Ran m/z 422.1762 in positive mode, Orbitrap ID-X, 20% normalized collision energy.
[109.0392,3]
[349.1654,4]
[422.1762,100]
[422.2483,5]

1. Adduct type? [M+H]+
2. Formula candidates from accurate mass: C19H32ClNO5S (-0.1 ppm), C21H23N7OS (+1.1 ppm), C13H24F5N7OS (+1.4 ppm), C15H25F2N7O3S (-4.4 ppm); 70 CHNOPSFCl formulas within 5 ppm
3. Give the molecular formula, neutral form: C21H23N7OS
4. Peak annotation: 109.0392 C5H5N2O+
5. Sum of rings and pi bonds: 14
6. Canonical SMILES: Cc1cccc(-c2nc3sc(N4CCCCC4)nn3c2NC(=O)c2ccnn2C)c1
